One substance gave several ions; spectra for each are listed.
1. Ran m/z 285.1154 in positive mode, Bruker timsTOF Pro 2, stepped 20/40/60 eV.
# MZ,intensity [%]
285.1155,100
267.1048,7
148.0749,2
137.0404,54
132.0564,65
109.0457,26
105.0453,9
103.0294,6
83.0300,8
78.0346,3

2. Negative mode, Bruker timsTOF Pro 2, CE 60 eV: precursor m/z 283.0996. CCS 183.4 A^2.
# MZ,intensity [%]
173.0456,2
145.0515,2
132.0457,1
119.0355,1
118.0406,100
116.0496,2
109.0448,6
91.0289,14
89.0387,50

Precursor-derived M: 284.1081 from 285.1154 as [M+H]+; 284.1069 from 283.0996 as [M-H]-.
MolecularFormula: C15H13FN4O. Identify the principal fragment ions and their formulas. from the [M+H]+ precursor, 267.1048 C15H12FN4+; 137.0404 C8H6FO+; 109.0457 C7H6F+; 103.0294 C6H3N2+. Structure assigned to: 2-fluoro-N-({3H-imidazo[4,5-b]pyridin-2-yl}methyl)-3-methylbenzamide. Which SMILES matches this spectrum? Cc1cccc(C(=O)NCc2nc3cccnc3[nH]2)c1F.
